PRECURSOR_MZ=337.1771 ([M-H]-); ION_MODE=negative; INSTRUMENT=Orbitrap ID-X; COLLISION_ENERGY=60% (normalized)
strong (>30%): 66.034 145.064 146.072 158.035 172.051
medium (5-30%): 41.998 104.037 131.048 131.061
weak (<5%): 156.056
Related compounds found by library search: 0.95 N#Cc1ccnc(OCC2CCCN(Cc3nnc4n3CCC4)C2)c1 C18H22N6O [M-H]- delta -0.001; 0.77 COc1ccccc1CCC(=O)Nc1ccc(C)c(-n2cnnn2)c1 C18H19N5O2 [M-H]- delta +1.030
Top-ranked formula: C18H22N6O
Ion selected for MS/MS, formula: C18H21N6O-
What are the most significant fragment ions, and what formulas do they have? 104.037 C6H4N2-, 66.034 C4H4N-, 41.998 CNO-
Structure, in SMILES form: Cc1nnnn1-c1cccc(NC(=O)C(CC(C)C)n2cccc2)c1
